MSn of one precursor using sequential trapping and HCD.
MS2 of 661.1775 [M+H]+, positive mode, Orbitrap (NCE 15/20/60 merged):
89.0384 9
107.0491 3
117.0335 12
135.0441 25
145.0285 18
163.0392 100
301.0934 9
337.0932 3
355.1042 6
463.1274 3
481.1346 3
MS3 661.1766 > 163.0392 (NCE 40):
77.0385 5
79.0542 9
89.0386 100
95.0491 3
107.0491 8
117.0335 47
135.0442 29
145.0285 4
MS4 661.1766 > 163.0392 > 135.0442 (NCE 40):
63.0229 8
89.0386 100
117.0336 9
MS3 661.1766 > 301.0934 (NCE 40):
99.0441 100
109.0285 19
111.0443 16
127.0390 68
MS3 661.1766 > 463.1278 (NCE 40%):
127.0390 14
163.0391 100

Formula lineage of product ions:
C31H33O16+ -(C22H26O13)-> C9H7O3+ -(CO)-> C8H7O2+
C31H33O16+ -(C18H16O8)-> C13H17O8+
FORMULA: C31H32O16
CLASS: Pentacarboxylic acids and derivatives
SMILES: CC(O)(CC(=O)O)CC(=O)OC1C(OC(=O)C=Cc2ccc(O)c(O)c2)CC(O)(C(=O)O)CC1OC(=O)C=Cc1ccc(O)c(O)c1
